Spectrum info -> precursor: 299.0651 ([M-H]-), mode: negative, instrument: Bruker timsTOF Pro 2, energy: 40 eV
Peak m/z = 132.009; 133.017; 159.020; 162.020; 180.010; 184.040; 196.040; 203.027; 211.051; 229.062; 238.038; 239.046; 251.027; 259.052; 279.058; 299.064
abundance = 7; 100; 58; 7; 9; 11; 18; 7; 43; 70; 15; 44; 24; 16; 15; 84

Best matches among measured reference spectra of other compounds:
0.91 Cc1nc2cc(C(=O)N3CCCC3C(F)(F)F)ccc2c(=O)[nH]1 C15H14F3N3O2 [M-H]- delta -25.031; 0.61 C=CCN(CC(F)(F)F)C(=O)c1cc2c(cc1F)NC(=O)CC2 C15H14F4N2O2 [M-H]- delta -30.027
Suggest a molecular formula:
C13H11F3N2O3
Which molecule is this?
5-[(2S)-2-(trifluoromethyl)pyrrolidine-1-carbonyl]-2,3-dihydro-1,3-benzoxazol-2-one
SMILES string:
O=C(c1ccc2oc(=O)[nH]c2c1)N1CCCC1C(F)(F)F
